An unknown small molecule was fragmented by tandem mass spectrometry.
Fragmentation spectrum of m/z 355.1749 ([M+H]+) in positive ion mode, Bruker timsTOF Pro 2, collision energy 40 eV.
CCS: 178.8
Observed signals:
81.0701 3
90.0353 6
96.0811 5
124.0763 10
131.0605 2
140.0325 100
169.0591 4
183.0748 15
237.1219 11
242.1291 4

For [M+H]+ the neutral molecule weighs 355.1749 - 1.0073 = 354.1676.
Mass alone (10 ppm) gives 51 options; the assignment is C17H21F3N4O, error +2.5 ppm, RDBE 8.
Fragment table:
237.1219 C10H16F3N2O+, loss of C7H6N2
183.0748 C6H10F3N2O+, loss of C11H12N2
140.0325 C4H5F3NO+, loss of C13H17N3
124.0763 C7H10NO+, loss of C10H12F3N3
96.0811 C6H10N+, loss of C11H12F3N3O
Candidate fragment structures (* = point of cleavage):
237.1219 *CC1CCCN(C(=O)N(C)CC(F)(F)F)C1
140.0325 *C(=O)N(C)CC(F)(F)F
124.0763 *CC1CCCN(C(*)=O)C1
96.0811 *CC1CCCN(*)C1
Best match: CN(CC(F)(F)F)C(=O)N1CCCC(Cn2cnc3ccccc32)C1 [C17H21F3N4O]
